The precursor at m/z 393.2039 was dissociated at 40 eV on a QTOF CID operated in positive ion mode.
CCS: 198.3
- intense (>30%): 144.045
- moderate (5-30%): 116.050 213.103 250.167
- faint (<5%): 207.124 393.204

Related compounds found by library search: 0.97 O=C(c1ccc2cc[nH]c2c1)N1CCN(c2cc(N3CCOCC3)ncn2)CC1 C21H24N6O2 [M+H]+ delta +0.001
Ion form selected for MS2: [M+H]+
Exact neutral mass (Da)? 392.1961
Top-ranked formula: C21H24N6O2
What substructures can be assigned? amide; benzene ring; indole; piperazine; morpholine; pyrimidine
Annotation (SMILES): O=C(c1cccc2[nH]ccc12)N1CCN(c2cc(N3CCOCC3)ncn2)CC1
